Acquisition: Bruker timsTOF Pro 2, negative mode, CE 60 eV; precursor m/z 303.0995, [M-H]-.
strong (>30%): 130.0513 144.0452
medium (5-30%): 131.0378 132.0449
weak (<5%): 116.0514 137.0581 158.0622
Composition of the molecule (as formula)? C15H16N2O5. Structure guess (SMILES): O=C(O)C1CN(C(=O)CN2Cc3ccccc3C2=O)CCO1.
